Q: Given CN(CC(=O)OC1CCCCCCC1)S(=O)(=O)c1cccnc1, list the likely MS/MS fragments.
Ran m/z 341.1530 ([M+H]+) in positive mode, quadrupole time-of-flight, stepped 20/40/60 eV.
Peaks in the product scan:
m/z:78.034; I:13
m/z:79.042; I:41
m/z:80.049; I:16
m/z:95.037; I:5
m/z:96.045; I:11
m/z:141.996; I:6
m/z:144.012; I:29
m/z:185.038; I:23
m/z:231.044; I:100
m/z:233.041; I:7
m/z:341.154; I:70
CCS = 187.4
